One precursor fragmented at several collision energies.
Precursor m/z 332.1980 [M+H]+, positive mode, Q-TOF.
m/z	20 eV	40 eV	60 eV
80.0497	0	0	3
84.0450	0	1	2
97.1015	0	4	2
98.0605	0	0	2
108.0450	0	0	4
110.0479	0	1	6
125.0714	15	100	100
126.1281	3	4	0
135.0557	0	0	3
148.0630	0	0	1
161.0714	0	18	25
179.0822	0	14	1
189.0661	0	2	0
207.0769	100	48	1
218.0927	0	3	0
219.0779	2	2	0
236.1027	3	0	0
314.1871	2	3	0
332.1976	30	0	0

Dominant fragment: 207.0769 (C10H11N2O3+) at low energy, 125.0714 (C6H9N2O+) at high energy.
Fragments	207.0769 C10H11N2O3+, 179.0822 C9H11N2O2+, 161.0714 C9H9N2O+, 125.0714 C6H9N2O+
Formula	C18H25N3O3
Smiles	COc1ccncc1NC(=O)C1CC(=O)N(C2CCC(C)CC2)C1
